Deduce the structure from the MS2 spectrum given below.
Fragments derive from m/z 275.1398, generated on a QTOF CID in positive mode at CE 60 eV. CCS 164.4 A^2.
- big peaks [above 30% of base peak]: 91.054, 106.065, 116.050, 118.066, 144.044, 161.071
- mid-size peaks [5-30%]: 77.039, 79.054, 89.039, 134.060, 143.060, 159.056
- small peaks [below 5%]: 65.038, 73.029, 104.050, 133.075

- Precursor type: [M+H]+
- What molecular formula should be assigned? C15H18N2O3
- SMILES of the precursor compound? Cc1cccc2c(=O)n(CCC(=O)OC(C)C)cnc12
